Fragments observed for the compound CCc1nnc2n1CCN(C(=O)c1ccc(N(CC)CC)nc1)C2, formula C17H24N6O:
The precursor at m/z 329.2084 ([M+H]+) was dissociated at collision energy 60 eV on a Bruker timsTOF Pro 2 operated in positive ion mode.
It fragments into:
177.1027 (100) C10H13N2O+; 149.0716 (74) C8H9N2O+; 93.0453 (27) C5H5N2+; 134.0845 (25) C8H10N2+; 94.0659 (17); 122.0970 (13); 78.0346 (13) C5H4N+; 121.0768 (9) C7H9N2+; 72.0817 (8) C4H10N+; 121.0399 (8) C6H5N2O+; 151.0988 (6) C7H11N4+; 119.0611 (6) C7H7N2+; 133.0761 (6) C8H9N2+; 120.0692 (5) C7H8N2+; 149.1091 (4) C9H13N2+; 108.0447 (4) C6H6NO+
